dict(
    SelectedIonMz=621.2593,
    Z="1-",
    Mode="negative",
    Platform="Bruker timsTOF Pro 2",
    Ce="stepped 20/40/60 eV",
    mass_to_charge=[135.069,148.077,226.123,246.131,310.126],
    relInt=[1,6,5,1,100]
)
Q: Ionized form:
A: [2M-H]-
Q: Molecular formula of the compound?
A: C16H19F2NO3
Q: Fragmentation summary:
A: 310.126 C16H18F2NO3-; 226.123 C15H16NO-; 148.077 C9H10NO-
Q: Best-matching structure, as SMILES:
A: c1(CCC(=O)NCC2C(C)(C)C2(F)F)ccc(C(=O)O)cc1
